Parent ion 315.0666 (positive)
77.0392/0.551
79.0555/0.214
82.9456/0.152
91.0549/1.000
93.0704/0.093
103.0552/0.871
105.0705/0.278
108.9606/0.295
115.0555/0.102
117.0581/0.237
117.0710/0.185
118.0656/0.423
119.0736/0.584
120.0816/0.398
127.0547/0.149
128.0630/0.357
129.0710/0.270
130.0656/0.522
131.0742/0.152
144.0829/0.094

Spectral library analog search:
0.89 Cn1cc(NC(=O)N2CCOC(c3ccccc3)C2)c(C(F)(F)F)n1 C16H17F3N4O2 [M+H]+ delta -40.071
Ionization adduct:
[M+H]+
Molecular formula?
C14H16Cl2N2O2
Canonical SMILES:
O=C(NCC=C(Cl)Cl)N1CCOC(c2ccccc2)C1
Proper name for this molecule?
N-(3,3-dichloroprop-2-en-1-yl)-2-phenylmorpholine-4-carboxamide
MS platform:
Bruker timsTOF Pro 2
Which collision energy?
60 eV
Collision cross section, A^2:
171.1
